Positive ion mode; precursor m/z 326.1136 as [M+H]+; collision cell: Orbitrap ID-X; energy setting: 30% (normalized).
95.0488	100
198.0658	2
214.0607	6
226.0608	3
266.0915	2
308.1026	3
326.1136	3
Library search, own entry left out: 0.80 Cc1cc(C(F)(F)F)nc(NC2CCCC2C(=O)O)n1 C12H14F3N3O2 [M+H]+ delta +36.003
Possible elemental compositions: C17H15N3O4 (+0.2 ppm), C12H16ClN7O2 (+2.8 ppm), C10H12F5N7 (-3.4 ppm); 31 CHNOPSFCl formulas within 5 ppm
Determine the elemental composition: C17H15N3O4
Major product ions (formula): 226.0608 C12H8N3O2+, 214.0607 C11H8N3O2+, 95.0488 C6H7O+
Structural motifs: carboxylic acid; amide; benzene ring; furan; pyrazole
Suggested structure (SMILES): Cc1ccc(CC(=O)Nc2cccc(-n3ccc(C(=O)O)n3)c2)o1
